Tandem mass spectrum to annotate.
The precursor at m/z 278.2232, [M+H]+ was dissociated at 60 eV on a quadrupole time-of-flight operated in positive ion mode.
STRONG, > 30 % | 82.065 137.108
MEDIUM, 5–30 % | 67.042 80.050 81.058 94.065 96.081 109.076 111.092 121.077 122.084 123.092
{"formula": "C16H27N3O", "smiles": "Cc1nn(C)c(C)c1C(C)C(=O)NCCC1CCCC1"}
